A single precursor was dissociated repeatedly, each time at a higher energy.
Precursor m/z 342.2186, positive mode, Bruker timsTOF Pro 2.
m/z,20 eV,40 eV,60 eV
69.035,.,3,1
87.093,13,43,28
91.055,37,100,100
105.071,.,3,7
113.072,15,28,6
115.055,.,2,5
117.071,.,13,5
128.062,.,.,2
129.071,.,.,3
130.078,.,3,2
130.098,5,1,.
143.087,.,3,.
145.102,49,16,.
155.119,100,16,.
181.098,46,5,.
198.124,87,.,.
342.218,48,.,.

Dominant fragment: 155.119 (C8H15N2O+) at low energy, 91.055 (C7H7+) at high energy.
adduct	[M+H]+
fragments	198.124 C9H16N3O2+; 181.098 C9H13N2O2+; 155.119 C8H15N2O+; 145.102 C11H13+; 117.071 C9H9+; 113.072 C5H9N2O+; 91.055 C7H7+; 87.093 C4H11N2+
formula	C20H27N3O2
smiles	O=C(NC(Cc1ccccc1)C1CC1)N1CCN(C(=O)C2CC2)CC1
